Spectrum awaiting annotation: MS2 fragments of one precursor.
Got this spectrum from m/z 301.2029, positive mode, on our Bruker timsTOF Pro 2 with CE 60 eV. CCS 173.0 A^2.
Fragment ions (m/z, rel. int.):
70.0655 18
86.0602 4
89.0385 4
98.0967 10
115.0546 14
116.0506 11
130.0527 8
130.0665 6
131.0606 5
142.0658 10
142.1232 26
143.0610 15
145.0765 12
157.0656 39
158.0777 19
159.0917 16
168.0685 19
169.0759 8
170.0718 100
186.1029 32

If [M+H]+ is correct, the neutral compound is 301.2029 - 1.0073 = 300.1956 Da.
At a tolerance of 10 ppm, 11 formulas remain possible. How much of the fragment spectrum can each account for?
C17H24N4O +2.0 ppm, 95%
C15H29N2O2P -3.5 ppm, 51%
C16H29ClN2O -4.1 ppm, 42%
C10H21FN10 +7.2 ppm, 50%
Formula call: C17H24N4O | +2.0 ppm | RDBE 8
Interpretation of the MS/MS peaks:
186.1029 C11H12N3+, loss of C6H13NO
170.0718 C10H8N3+, loss of C7H17NO
168.0685 C11H8N2+, loss of C6H17N2O
145.0765 C9H9N2+, loss of C8H16N2O
143.0610 C9H7N2+, loss of C8H18N2O
142.1232 C8H16NO+, loss of C9H9N3
70.0655 C4H8N+, loss of C13H17N3O
Interpreted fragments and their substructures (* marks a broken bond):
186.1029 *CCNc1ncnc2cccc(C)c12
170.0718 *CNc1ncnc2cccc(C)c12
145.0765 *c1ncnc2cccc(C)c12
143.0610 *c1ncnc2cccc(C)c12
On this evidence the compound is N-[2-(2,2-dimethylmorpholin-4-yl)ethyl]-5-methylquinazolin-4-amine (C17H24N4O), SMILES Cc1cccc2ncnc(NCCN3CCOC(C)(C)C3)c12.
